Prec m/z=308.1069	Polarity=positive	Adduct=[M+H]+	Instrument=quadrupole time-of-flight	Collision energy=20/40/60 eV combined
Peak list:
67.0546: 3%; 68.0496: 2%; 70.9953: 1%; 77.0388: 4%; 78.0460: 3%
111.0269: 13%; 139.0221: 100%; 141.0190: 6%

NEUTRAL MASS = 307.0991
PRECURSOR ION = C14H18N3O3S+
FORMULA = C14H17N3O3S
RDBE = 8
GROUPS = amide; alcohol; pyrrolidine; thiophene
SMILES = Cc1noc(C2CC(O)CN2C(=O)c2cc(C)sc2C)n1
